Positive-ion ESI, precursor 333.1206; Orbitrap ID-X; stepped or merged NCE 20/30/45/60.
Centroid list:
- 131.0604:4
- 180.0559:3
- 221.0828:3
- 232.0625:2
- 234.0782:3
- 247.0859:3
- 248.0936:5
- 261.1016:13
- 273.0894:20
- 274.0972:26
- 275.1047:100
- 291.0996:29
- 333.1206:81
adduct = [M+H]+
formula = C16H12N8O
smiles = Cc1nc2ccc(-n3c(-c4nonc4N)nc4cnccc43)cc2[nH]1
